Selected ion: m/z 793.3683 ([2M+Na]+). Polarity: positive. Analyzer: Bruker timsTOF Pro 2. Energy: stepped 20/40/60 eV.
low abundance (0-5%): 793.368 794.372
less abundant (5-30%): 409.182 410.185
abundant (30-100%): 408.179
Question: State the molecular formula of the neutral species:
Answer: C22H27NO5
Question: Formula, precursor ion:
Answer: C44H54N2NaO10+
